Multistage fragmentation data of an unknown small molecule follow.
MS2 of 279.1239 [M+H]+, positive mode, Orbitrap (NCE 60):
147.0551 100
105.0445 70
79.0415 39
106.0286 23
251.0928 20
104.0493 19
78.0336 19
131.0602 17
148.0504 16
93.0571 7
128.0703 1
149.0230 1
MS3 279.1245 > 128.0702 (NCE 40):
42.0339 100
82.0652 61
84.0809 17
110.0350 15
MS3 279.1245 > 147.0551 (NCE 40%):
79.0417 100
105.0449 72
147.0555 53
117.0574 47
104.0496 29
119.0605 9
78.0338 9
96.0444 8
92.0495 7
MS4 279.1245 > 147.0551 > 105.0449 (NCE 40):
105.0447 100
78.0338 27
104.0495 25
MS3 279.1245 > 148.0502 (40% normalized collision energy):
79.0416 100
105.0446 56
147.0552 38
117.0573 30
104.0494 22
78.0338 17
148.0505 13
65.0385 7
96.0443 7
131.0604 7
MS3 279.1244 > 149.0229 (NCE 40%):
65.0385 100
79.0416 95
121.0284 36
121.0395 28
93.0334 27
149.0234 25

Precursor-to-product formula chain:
C16H15N4O+ -(C9H9N)-> C7H6N3O+
1. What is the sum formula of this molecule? C16H14N4O
2. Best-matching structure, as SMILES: c1cc(C2(c3noc(-c4ccncc4)n3)CCC2)ccn1
